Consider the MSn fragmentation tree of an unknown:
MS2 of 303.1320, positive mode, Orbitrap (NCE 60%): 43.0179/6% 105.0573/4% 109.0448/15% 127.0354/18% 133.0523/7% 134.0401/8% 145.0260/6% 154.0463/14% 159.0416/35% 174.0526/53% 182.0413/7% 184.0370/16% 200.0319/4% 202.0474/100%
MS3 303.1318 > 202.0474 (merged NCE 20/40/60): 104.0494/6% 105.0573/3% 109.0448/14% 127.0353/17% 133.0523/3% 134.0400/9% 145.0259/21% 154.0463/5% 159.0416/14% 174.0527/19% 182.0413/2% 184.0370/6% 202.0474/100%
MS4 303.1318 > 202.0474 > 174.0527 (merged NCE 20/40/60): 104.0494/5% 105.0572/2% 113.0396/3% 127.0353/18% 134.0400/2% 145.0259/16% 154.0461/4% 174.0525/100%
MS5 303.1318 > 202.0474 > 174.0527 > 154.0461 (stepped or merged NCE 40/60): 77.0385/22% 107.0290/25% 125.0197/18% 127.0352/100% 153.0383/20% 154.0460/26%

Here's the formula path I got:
C14H18F3N2O2+ -(C5H11NO)-> C9H7F3NO+ -(CO)-> C8H7F3N+ -(FH)-> C8H6F2N+
- What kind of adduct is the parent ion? [M+H]+
- Based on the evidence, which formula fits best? C14H17F3N2O2
- Proposed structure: CNc1ccc(C(F)(F)F)cc1C(=O)NC1(C)CCOC1
- Best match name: 2-(methylamino)-N-(3-methyloxolan-3-yl)-5-(trifluoromethyl)benzamide
